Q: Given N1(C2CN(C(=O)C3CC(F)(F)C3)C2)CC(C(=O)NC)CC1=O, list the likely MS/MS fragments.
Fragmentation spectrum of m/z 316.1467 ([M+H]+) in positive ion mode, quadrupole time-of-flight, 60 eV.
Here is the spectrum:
moderate [5 to 30%]: m/z 71.030 [C4H4F+] 79.055 82.066 [C5H8N+] 84.045 [C4H6NO+] 84.081 [C5H10N+] 86.061 [C4H8NO+] 95.049 [C6H7O+] 96.045 96.081 [C6H10N+] 98.040 [C5H5FN+] 98.060 [C5H8NO+] 112.076 [C6H10NO+] 119.031 [C5H5F2O+] 121.077
intense [over 30%]: m/z 91.036 [C4H5F2+] 94.066 [C6H8N+] 114.056 [C5H8NO2+] 122.061 126.056 140.071
Ion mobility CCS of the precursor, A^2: 168.8
